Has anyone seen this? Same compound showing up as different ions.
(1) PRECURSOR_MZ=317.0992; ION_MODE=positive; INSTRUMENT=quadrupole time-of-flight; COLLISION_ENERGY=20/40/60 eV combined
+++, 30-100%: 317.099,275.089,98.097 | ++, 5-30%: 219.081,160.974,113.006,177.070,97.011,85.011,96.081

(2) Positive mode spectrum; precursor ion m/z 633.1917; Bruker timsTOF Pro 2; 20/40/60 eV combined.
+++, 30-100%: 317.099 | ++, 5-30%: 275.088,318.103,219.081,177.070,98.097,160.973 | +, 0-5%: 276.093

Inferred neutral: 316.0919 from 317.0992 as [M+H]+; 316.0922 from 633.1917 as [2M+H]+
formula: C13H20N2O3S2
fragments: from the [2M+H]+ precursor, 317.099 C13H21N2O3S2+, 275.088 C11H19N2O2S2+, 160.973 C5H5O2S2+, 98.097 C6H12N+
smiles: CC(=O)N1CCC(CNS(=O)(=O)c2ccc(C)s2)CC1
name: N-[(1-acetylpiperidin-4-yl)methyl]-5-methylthiophene-2-sulfonamide
